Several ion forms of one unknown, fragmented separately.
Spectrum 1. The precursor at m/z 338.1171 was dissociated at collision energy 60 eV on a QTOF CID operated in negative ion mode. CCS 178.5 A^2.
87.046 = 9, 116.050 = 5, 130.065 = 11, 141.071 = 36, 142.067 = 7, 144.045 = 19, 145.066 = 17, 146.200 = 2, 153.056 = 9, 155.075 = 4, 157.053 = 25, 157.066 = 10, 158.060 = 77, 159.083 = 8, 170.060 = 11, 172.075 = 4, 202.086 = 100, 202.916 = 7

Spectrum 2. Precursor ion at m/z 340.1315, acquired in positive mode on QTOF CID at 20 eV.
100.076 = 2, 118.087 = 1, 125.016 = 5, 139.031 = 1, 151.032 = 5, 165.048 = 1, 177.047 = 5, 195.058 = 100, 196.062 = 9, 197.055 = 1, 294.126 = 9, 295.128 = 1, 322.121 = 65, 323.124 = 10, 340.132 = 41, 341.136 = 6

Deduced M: 339.1244 from 338.1171 as [M-H]-, 339.1242 from 340.1315 as [M+H]+.
{"formula": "C17H22ClNO4", "fragments": "from the [M+H]+ precursor, 322.121 C17H21ClNO3+; 294.126 C16H21ClNO2+; 195.058 C11H12ClO+; 177.047 C11H10Cl+; 151.032 C9H8Cl+", "name": "3-{[4-(2-chlorophenyl)oxan-4-yl]formamido}-2,2-dimethylpropanoic acid", "smiles": "CC(C)(CNC(=O)C1(c2ccccc2Cl)CCOCC1)C(=O)O"}
